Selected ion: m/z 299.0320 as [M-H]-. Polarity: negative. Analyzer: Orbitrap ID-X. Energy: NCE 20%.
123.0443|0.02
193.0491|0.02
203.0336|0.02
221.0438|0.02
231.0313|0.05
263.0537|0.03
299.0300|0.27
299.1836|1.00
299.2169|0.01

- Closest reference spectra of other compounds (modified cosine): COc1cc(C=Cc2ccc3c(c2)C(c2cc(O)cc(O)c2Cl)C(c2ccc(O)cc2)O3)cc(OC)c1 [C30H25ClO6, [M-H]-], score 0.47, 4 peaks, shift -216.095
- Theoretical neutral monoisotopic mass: 300.0401
- Which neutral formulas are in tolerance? C11H9FN2O7 (-0.3 ppm), C11H15ClF2O3S (-1.9 ppm), C13H13ClO6 (-2.6 ppm), C12H10F6S (-4.9 ppm), C13H17O2PS2 (-4.9 ppm); 35 CHNOPSFCl formulas within 5 ppm
- what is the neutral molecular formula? C13H13ClO6
